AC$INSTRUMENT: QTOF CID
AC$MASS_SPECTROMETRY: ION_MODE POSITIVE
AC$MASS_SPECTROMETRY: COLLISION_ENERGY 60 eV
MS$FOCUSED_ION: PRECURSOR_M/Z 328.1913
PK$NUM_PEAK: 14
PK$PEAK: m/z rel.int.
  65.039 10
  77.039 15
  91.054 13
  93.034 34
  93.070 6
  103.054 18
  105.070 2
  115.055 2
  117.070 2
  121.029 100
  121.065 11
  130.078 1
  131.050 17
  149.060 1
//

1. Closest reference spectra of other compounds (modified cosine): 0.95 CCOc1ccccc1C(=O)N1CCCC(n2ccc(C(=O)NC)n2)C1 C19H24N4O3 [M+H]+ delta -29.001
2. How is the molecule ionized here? [M+H]+
3. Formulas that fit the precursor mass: C20H25NO3 (+1.8 ppm), C15H25F4NO2 (+5.8 ppm), C13H22FN7O2 (+6.5 ppm), C17H29NO3S (-8.5 ppm); 28 CHNOPSFCl formulas within 10 ppm
4. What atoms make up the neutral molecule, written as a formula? C20H25NO3
5. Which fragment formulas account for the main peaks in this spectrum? 121.029 C7H5O2+; 103.054 C8H7+; 93.034 C6H5O+
6. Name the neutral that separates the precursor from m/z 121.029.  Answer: C13H21NO
7. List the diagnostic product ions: 91.054 = benzyl/tropylium; 77.039 = phenyl
8. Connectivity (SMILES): CCOc1ccccc1C(=O)NCC(C)(CO)Cc1ccccc1
